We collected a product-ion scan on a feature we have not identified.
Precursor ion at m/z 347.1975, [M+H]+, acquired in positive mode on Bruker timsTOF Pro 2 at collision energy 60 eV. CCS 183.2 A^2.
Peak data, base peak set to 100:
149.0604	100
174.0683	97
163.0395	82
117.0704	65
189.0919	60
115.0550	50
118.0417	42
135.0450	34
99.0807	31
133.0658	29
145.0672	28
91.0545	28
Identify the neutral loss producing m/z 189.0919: C7H14N2O2. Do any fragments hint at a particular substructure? 91.0545 = benzyl/tropylium. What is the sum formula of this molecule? C19H26N2O4. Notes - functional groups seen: urea; benzene ring; pyrrolidine. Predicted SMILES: O=C(NCC1CCOCC1)N1CCCC1c1cccc2c1OCCO2.
